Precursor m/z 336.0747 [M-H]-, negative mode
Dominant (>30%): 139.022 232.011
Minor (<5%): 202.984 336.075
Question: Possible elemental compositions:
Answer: C13H12FN5O5 (-0.8 ppm), C17H7N9 (-1.4 ppm), C15H19Cl2F2NO (+2.4 ppm), C10H18F3NO6S (+3.8 ppm), C16H19NO3S2 (+4.0 ppm); 39 CHNOPSFCl formulas within 5 ppm
Question: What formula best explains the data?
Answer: C16H19NO3S2
Question: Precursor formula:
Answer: C16H18NO3S2-
Question: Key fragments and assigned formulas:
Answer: 232.011 C8H10NO3S2-; 202.984 C7H7O3S2-; 139.022 C7H7OS-
Question: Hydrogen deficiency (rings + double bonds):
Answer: 8
Question: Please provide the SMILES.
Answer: CC(=O)c1ccc(CCNS(=O)(=O)CCc2ccccc2)s1
Question: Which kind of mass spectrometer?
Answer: Orbitrap ID-X
Question: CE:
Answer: NCE 15
